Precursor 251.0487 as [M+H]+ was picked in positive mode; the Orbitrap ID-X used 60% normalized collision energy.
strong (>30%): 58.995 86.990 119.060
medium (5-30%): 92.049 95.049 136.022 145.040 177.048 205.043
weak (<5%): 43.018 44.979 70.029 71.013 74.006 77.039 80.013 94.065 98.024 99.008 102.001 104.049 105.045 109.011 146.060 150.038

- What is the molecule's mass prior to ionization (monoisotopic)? 250.0412
- Which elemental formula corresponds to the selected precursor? C11H11N2O3S+
- What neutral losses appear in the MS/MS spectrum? CH2O2 (formic acid (or H2O + CO)) to 205.043
- Suggest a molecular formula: C11H10N2O3S
- Ring/double-bond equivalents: 8
- Substructures: carboxylic acid; aniline nitrogen; thioether; benzene ring
- Predicted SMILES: O=C(O)CC1SC(Nc2ccccc2)=NC1=O
